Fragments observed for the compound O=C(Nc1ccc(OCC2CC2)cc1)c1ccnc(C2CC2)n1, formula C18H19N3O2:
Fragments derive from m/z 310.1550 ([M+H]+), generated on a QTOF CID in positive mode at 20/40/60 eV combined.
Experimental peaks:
79.0415 (4), 92.0496 (5), 109.0524 (6), 119.0607 (44), 120.0681 (26), 189.0665 (3), 228.1134 (2), 238.0976 (16), 243.1131 (3), 256.1084 (6), 292.1441 (10), 310.1554 (100)
